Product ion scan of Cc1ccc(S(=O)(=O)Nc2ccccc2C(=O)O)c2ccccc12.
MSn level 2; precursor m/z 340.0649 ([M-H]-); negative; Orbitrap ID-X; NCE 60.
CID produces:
91.042 [61.0]
92.050 [55.5]
141.070 [2.5]
155.004 [6.2]
157.065 [13.9]
216.081 [3.5]
230.096 [100.0]
232.112 [56.8]
294.058 [2.4]
296.074 [7.3]
